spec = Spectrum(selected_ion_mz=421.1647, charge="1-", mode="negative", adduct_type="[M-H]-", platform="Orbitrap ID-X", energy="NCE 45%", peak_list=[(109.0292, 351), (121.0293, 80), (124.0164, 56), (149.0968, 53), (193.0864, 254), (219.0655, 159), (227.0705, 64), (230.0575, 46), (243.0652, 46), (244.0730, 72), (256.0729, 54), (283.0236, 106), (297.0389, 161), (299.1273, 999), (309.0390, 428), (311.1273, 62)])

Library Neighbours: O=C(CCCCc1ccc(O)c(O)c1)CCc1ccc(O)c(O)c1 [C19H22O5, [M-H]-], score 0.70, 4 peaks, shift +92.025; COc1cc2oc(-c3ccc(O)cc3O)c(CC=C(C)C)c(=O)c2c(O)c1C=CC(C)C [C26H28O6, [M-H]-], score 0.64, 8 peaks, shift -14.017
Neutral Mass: 422.1729
Candidate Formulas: C18H35Cl2F2O2P (0.0 ppm), C24H21F3N4 (+0.3 ppm), C13H33Cl2N6O3P (-2.1 ppm), C25H26O6 (-2.3 ppm), C22H27FO7 (-5.0 ppm); 87 CHNOPSFCl formulas within 5 ppm
Formula: C25H26O6
Fragments: 311.1273 C19H19O4-; 309.0390 C17H9O6-; 299.1273 C18H19O4-; 297.0389 C16H9O6-; 283.0236 C15H7O6-; 244.0730 C14H12O4-; 227.0705 C14H11O3-; 109.0292 C6H5O2-
Class: Flavones
Np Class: Shikimates and Phenylpropanoids / Flavonoids / Flavones
Name: Mulberrin
Smiles: CC(C)=CCc1c(-c2ccc(O)cc2O)oc2c(CC=C(C)C)c(O)cc(O)c2c1=O
Main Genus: Morus
